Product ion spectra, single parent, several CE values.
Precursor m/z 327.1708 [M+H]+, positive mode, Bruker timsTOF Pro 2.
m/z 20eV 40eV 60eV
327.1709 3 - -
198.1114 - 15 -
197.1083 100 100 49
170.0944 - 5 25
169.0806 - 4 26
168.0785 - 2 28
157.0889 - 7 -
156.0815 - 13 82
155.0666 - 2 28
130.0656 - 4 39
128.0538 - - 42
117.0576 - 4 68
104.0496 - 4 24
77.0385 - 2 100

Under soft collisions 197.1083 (C13H13N2+) leads; under hard collisions 77.0385 (C6H5+) leads.
MolecularFormula: C19H22N2O3. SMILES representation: O=C(OCc1nn(-c2ccccc2)c2c1CCC2)C1(O)CCCC1.
